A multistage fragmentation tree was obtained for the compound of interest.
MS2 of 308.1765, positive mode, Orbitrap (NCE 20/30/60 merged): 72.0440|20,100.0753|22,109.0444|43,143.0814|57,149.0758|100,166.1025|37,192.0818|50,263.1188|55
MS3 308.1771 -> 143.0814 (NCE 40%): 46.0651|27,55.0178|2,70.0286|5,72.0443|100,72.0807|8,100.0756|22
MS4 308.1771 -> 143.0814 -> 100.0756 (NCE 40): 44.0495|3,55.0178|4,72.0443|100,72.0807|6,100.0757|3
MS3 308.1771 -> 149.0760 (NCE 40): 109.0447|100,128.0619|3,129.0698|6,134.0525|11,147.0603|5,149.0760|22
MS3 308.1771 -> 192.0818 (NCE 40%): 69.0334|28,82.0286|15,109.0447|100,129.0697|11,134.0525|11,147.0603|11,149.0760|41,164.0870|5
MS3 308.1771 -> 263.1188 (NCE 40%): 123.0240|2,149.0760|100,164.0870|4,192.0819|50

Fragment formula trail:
C16H23FN3O2+ -(C10H12FN)-> C6H11N2O2+ -(CHNO)-> C5H10NO+
C16H23FN3O2+ -(C6H13N3O2)-> C10H10F+
C16H23FN3O2+ -(C5H12N2O)-> C11H11FNO+
C16H23FN3O2+ -(C2H7N)-> C14H16FN2O2+
Adduct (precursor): [M+H]+
What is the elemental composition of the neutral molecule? C16H22FN3O2
Propose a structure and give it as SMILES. CN(C)C(=O)CCNC(=O)N1CCCC1c1cccc(F)c1
